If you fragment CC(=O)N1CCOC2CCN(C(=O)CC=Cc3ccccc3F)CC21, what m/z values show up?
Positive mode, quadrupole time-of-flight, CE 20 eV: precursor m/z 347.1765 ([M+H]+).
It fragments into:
```text
135.0615 [3%] = C9H8F+
143.1184 [3%] = C7H15N2O+
163.0559 [3%] = C10H8FO+
185.1289 [79%] = C9H17N2O2+
305.1663 [42%] = C17H22FN2O2+
347.1765 [100%] = C19H24FN2O3+
```
